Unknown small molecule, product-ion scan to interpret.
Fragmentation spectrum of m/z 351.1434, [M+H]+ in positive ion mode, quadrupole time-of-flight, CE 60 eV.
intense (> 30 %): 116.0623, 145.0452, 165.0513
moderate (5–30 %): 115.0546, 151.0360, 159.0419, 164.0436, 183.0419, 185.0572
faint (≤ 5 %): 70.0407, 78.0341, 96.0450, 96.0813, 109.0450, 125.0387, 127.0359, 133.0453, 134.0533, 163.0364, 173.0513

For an [M+H]+ ion, the uncharged species has mass 351.1434 - 1.0073 = 350.1361 Da.
73 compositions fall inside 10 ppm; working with C17H17F3N4O (+1.9 ppm; RDBE 10).
Product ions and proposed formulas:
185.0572 C10H8F3+, loss of C7H10N4O
183.0419 C10H6F3+, loss of C7H12N4O
165.0513 C10H7F2+, loss of C7H11FN4O
159.0419 C8H6F3+, loss of C9H12N4O
145.0452 C10H6F+, loss of C7H12F2N4O
127.0359 C7H5F2+, loss of C10H13FN4O
115.0546 C9H7+, loss of C8H11F3N4O
70.0407 C2H4N3+, loss of C15H14F3NO
Verdict: O=C(N1CCC(n2cncn2)C1)C1(c2ccc(C(F)(F)F)cc2)CC1 (formula C17H17F3N4O).
